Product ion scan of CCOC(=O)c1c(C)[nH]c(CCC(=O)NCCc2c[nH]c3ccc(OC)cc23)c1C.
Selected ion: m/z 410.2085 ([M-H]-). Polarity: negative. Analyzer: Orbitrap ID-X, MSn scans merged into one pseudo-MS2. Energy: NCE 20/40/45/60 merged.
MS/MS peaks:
abundant (30-100%): 144.0454 [C9H6NO-]	148.0767 [C9H10NO-]	216.0902 [C12H12N2O2-]	231.1134 [C13H15N2O2-]	237.1242 [C12H17N2O3-]	410.2077 [C23H28N3O4-]. less abundant (5-30%): 40.0191 [C2H2N-]	41.0031 [C2HO-]	41.9983 [CNO-]	58.0296 [C2H4NO-]	120.0816 [C8H10N-]	145.0533 [C9H7NO-]	157.0527 [C10H7NO-]	192.1020 [C11H14NO2-]	200.0590 [C11H8N2O2-]	215.0824 [C12H11N2O2-]	219.1135 [C12H15N2O2-]	220.0975 [C12H14NO3-]	364.1656 [C21H22N3O3-]. low abundance (0-5%): 178.0869 [C10H12NO2-].
